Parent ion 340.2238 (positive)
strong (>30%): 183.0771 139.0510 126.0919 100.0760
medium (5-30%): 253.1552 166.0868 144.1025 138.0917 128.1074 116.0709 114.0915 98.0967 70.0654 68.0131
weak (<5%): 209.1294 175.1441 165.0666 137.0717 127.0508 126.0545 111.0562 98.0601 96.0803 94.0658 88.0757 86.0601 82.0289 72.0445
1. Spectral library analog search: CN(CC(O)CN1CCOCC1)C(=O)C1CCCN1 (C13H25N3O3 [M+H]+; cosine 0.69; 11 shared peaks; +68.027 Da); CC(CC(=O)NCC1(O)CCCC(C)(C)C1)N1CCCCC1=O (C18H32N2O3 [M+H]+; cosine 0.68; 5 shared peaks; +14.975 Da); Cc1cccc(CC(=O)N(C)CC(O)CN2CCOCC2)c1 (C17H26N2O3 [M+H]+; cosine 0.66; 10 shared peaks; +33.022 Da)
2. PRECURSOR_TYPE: [M+H]+
3. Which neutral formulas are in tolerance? C18H25N7 (-1.8 ppm), C17H29N3O4 (+2.1 ppm), C14H33N3O4S (-7.8 ppm); 23 CHNOPSFCl formulas within 10 ppm
4. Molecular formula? C17H29N3O4
5. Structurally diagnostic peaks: 100.0760 = methylene-morpholinium
6. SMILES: CCC(CC)c1cc(C(=O)N(C)CC(O)CN2CCOCC2)on1
7. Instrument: Bruker timsTOF Pro 2
8. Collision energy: 40 eV
9. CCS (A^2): 187.4
